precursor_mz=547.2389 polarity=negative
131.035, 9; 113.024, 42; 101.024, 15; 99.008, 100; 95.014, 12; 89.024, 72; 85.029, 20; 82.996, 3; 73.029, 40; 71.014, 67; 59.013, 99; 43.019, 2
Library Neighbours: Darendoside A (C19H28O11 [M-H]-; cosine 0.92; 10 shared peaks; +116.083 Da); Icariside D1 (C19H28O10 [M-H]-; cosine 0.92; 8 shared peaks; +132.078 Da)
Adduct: [M+HCOO]-
Formula: C24H38O11
Precursor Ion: C25H39O13-
Diagnostic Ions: 113.024 = hexuronic-acid or hexose ring fragment, 59.013 = acetate or sugar cross-ring ion
Rdbe: 6
Np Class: Terpenoids / Apocarotenoids
Name: Salvionoside B
Smiles: C1(=O)C=C(C)C(C=CC(C)OC2OC(CO)C(O)C(O)C2OC2OCC(O)(CO)C2O)C(C)(C)C1
Main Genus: Trifolium
Instrument: Orbitrap ID-X
Collision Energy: NCE 60
